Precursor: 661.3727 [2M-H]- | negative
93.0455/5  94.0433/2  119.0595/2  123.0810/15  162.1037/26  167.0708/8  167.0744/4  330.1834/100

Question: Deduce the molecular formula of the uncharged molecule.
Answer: C18H25N3O3
Question: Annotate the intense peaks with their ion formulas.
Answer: 330.1834 C18H24N3O3-; 167.0708 C9H11O3-; 162.1037 C9H12N3-; 123.0810 C8H11O-; 93.0455 C5H5N2-
Question: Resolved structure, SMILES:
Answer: C1CCC(CC(=O)O)(CC(=O)N2CCN(c3ccccn3)CC2)C1
Question: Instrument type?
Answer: Bruker timsTOF Pro 2
Question: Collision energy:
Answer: 60 eV
Question: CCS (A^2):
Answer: 256.3
